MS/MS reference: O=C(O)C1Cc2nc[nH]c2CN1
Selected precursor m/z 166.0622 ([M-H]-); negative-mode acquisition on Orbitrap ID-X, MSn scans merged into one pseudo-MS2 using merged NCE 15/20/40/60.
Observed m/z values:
122.0721/1.000 <C6H8N3->
107.0487/0.498 <C5H5N3->
80.0378/0.356 <C4H4N2->
106.0408/0.100 <C5H4N3->
166.0619/0.026 <C7H8N3O2->
